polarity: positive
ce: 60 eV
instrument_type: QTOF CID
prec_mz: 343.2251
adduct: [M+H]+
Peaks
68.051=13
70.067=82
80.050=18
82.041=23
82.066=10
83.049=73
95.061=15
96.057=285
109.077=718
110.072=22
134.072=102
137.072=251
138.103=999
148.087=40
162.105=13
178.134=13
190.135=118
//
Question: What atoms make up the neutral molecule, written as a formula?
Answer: C18H26N6O
Question: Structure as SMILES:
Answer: Cc1n[nH]c(C)c1CC(=O)N1CCCC1c1nnc2n1CCCCC2
